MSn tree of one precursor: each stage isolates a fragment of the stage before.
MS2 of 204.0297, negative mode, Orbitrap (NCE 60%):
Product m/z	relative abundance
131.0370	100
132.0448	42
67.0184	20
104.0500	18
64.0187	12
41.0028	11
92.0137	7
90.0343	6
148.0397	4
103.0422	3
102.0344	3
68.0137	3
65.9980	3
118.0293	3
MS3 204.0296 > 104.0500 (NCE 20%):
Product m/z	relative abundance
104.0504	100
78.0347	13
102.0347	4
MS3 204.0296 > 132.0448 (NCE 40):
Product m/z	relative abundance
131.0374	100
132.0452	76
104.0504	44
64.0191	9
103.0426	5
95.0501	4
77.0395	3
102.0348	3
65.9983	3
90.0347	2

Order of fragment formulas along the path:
C10H6NO4- -(C2O3)-> C8H6NO-
adduct	[M-H]-
formula	C10H7NO4
class	Organoheterocyclic compounds > Pyridines and derivatives
smiles	O=C(O)c1ccc(-c2ccco2)[nH]c1=O
